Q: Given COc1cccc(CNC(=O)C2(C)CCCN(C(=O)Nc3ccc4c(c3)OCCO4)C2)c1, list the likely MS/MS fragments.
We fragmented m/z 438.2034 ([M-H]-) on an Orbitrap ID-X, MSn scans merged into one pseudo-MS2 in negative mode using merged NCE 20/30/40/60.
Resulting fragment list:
261.1605(100)(C15H21N2O2-) 192.1030(38)(C11H14NO2-) 120.0456(32)(C7H6NO-) 177.0795(7)(C10H11NO2-) 106.0425(3)(C7H6O-) 41.9984(3)(CNO-) 93.0346(3)(C6H5O-)
